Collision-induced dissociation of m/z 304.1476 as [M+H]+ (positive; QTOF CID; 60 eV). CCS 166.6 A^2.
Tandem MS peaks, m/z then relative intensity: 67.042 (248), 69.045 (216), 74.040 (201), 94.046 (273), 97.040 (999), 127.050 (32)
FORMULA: C13H19F2N3O3
SMILES: Cc1noc(COCC(=O)N(CC(F)F)CC2CCC2)n1
